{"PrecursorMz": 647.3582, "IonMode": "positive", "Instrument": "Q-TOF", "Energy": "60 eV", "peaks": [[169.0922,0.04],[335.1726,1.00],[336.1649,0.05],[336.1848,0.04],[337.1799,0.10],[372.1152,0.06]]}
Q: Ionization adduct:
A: [2M+Na]+
Q: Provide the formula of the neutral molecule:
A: C19H24N2O2
